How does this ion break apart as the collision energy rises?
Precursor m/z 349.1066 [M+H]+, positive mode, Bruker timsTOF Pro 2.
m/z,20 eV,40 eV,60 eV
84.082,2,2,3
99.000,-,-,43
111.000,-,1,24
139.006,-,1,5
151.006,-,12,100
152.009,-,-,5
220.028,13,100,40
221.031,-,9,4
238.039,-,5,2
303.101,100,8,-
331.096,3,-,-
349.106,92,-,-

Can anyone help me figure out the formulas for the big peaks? 303.101 C15H16ClN4O+; 220.028 C10H7ClN3O+; 111.000 C6H4Cl+. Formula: C16H17ClN4O3. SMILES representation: Cc1nc(C(=O)N2CCCCC2C(=O)O)nn1-c1ccc(Cl)cc1.
